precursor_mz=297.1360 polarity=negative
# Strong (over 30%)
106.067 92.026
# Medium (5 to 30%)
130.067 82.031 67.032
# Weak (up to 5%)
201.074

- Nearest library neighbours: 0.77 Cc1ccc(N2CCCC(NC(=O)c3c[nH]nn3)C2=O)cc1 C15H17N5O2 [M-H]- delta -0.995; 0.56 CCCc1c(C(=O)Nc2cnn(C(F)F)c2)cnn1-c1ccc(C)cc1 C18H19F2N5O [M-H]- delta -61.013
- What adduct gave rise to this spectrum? [M-H]-
- Monoisotopic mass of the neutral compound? 298.1430
- Proposed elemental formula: C16H18N4O2
- Annotated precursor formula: C16H17N4O2-
- Can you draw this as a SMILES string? Cc1ccc(N2CCCC(NC(=O)c3cc[nH]n3)C2=O)cc1
- Which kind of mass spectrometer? Bruker timsTOF Pro 2
- CE: 60 eV
- Collision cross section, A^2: 180.5
